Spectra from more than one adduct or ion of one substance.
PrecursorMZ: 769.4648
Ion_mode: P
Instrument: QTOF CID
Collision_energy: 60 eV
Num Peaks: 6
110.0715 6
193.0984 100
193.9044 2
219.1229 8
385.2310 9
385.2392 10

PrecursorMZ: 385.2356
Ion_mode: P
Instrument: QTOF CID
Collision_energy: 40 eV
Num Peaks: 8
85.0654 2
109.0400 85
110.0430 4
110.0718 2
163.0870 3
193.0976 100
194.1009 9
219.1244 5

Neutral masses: 384.2288 from 769.4648 as [2M+H]+; 384.2283 from 385.2356 as [M+H]+.
Formula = C20H28N6O2
Fragments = from the [2M+H]+ precursor, 219.1229 C11H15N4O+, 193.0984 C10H13N2O2+, 110.0715 C5H8N3+
Smiles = Cc1c(C(=O)N2CCC(N(C)c3cccnn3)CC2)cnn1C1CCOCC1
Name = N-methyl-N-{1-[5-methyl-1-(oxan-4-yl)-1H-pyrazole-4-carbonyl]piperidin-4-yl}pyridazin-3-amine
